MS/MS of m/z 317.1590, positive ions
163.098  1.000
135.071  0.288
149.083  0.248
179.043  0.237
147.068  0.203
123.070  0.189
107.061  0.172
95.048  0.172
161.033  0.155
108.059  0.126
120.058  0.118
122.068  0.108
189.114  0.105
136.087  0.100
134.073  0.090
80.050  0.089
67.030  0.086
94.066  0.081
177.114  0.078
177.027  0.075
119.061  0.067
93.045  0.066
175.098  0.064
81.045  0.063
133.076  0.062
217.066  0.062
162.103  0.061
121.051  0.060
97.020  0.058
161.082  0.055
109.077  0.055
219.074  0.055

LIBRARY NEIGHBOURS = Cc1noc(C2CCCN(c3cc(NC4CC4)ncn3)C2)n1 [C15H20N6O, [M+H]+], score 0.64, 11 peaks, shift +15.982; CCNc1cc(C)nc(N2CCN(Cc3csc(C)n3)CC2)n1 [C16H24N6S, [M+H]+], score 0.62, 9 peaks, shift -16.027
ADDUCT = [M+H]+
NEUTRAL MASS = 316.1511
CANDIDATE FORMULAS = C9H17FN10O2 (-0.9 ppm), C14H19F3N4O (+2.0 ppm), C16H28O2S2 (-4.3 ppm); 38 CHNOPSFCl formulas within 10 ppm
FORMULA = C14H19F3N4O
FRAGMENTS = 177.114 C9H13N4+, 175.098 C9H11N4+, 163.098 C8H11N4+, 149.083 C7H9N4+, 136.087 C7H10N3+, 95.048 C6H7O+, 94.066 C6H8N+, 80.050 C5H6N+
SMILES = C(F)(F)(F)C1CN(c2cc(NC3CC3)ncn2)CC(C)(C)O1
NAME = N-cyclopropyl-6-[2,2-dimethyl-6-(trifluoromethyl)morpholin-4-yl]pyrimidin-4-amine
INSTRUMENT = Bruker timsTOF Pro 2
COLLISION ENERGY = 60 eV
CCS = 174.6
